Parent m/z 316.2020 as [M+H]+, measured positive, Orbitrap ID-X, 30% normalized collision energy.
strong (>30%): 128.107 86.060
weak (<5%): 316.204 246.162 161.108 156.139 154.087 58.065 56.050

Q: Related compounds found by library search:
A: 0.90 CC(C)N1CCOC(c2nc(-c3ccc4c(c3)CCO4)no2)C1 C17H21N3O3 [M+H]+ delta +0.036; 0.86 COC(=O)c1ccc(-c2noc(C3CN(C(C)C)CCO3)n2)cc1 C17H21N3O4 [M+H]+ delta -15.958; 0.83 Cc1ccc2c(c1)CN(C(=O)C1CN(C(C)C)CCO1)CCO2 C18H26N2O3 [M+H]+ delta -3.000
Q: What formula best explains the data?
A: C18H25N3O2
Q: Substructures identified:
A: tertiary amine, benzene ring, morpholine
Q: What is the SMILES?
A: CC(C)c1ccc(-c2noc(C3CN(C(C)C)CCO3)n2)cc1
